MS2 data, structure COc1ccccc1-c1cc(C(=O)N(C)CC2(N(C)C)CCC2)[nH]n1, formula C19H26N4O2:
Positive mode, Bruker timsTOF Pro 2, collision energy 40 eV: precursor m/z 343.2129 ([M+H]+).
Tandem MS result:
84.082=0.053 [C5H10N+]  98.097=0.037 [C6H12N+]  112.113=0.077 [C7H14N+]  115.055=0.024  186.043=0.038 [C10H6N2O2+]  201.067=1.000 [C11H9N2O2+]  219.077=0.027  298.156=0.036 [C17H20N3O2+]
Collision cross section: 189.3
